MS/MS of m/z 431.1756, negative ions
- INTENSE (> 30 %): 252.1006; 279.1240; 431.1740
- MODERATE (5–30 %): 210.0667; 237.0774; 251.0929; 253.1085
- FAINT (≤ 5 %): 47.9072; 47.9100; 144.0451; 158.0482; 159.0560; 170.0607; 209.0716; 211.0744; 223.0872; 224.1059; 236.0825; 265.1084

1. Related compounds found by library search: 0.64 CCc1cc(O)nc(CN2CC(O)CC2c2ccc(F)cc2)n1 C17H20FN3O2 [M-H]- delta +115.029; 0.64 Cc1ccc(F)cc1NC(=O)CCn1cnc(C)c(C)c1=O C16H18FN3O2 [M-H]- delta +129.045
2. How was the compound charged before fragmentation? [M-H]-
3. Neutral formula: C21H28N4O4S
4. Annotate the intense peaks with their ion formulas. 279.1240 C16H15N4O-, 253.1085 C14H13N4O-, 251.0929 C14H11N4O-
5. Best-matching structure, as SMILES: O=S(=O)(c1cc2c(Nc3n[nH]c(C)c3C)ccnc2cc1OCCOC)C(C)(C)C
6. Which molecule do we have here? RIP2 kinase inhibitor 2
7. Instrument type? Orbitrap ID-X
8. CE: merged NCE 20/45/60
